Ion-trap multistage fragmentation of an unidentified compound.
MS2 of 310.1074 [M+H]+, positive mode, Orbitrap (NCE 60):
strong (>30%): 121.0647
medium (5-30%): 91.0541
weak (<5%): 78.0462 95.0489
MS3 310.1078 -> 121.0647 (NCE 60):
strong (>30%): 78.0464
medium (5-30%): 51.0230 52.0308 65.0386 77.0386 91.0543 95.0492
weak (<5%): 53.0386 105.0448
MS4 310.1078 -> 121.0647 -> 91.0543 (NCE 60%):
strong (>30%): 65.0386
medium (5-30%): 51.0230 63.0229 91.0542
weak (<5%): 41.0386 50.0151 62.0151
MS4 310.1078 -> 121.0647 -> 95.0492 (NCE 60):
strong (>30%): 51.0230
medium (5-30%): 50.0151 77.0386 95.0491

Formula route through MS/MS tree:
C18H16NO4+ -(C10H7NO3)-> C8H9O+ -(CH2O)-> C7H7+
C18H16NO4+ -(C10H7NO3)-> C8H9O+ -(C2H2)-> C6H7O+
Question: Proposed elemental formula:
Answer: C18H15NO4
Question: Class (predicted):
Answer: Organoheterocyclic compounds > Quinolines and derivatives > 1-benzylquinolines
Question: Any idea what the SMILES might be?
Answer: COc1ccc(Cn2cc(C(=O)O)c(=O)c3ccccc32)cc1
Question: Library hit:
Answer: BQCA
